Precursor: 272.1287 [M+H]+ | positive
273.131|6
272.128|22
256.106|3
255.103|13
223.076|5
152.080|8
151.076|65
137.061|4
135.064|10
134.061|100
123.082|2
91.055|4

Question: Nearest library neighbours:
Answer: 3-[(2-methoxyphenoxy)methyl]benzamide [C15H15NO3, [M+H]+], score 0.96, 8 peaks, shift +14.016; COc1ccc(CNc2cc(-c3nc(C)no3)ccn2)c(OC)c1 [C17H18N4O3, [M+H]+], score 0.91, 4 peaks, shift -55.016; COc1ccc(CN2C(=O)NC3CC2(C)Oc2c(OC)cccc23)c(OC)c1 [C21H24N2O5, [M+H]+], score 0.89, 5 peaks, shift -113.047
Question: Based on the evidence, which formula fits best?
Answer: C16H17NO3
Question: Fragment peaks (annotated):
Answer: 255.103 C16H15O3+, 223.076 C15H11O2+, 151.076 C9H11O2+, 137.061 C8H9O2+, 134.061 C8H8NO+, 91.055 C7H7+
Question: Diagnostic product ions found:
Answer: 91.055 = benzyl/tropylium
Question: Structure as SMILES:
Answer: COc1cc(C)ccc1OCc1cccc(C(N)=O)c1
Question: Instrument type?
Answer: Bruker timsTOF Pro 2
Question: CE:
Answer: 20 eV
Question: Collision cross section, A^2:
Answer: 169.9
